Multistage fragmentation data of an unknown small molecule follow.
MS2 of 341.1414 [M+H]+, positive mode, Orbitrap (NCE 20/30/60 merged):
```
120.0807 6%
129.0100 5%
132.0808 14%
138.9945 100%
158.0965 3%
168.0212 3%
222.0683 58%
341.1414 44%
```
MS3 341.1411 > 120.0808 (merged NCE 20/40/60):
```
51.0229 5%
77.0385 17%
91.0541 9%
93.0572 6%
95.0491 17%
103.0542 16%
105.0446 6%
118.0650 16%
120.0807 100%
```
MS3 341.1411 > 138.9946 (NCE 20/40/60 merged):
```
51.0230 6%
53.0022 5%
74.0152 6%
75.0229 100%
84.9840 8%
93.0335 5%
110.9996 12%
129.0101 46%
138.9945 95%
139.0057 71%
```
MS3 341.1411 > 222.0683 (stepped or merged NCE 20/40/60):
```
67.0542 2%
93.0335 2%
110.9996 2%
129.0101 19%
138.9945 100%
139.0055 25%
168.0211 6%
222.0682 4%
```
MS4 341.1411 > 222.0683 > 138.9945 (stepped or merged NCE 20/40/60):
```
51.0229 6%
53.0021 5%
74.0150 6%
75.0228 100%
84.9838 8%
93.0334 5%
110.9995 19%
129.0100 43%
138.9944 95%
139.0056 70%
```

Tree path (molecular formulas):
C20H22ClN2O+ -(C12H12ClNO)-> C8H10N+
C20H22ClN2O+ -(C13H18N2)-> C7H4ClO+
C20H22ClN2O+ -(C8H9N)-> C12H13ClNO+ -(C5H9N)-> C7H4ClO+
{"formula": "C20H21ClN2O", "name": "1-[1-(3-CHLOROBENZOYL)PIPERIDIN-4-YL]-2,3-DIHYDRO-1H-INDOLE", "smiles": "N1(C2CCN(C(=O)c3cccc(Cl)c3)CC2)CCc2ccccc21"}
